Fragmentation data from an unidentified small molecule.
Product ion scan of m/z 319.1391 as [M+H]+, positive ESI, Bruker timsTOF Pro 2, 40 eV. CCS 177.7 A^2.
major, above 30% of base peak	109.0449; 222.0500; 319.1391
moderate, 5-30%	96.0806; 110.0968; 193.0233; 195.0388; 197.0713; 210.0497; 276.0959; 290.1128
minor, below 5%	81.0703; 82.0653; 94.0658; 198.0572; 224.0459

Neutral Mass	318.1314
Precursor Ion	C16H20FN4S+
Fragments	222.0500 C10H9FN3S+; 210.0497 C9H9FN3S+; 193.0233 C9H6FN2S+; 110.0968 C7H12N+; 109.0449 C7H6F+
Diagnostic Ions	109.0449 = fluorobenzyl
Formula	C16H19FN4S
Rdbe	9
Groups	secondary amine, aniline nitrogen, benzene ring, pyrrolidine, aryl fluoride
Smiles	Fc1ccc(Cc2nnc(N3CCC4(CCNC4)C3)s2)cc1
Name	2-{5-[(4-fluorophenyl)methyl]-1,3,4-thiadiazol-2-yl}-2,7-diazaspiro[4.4]nonane
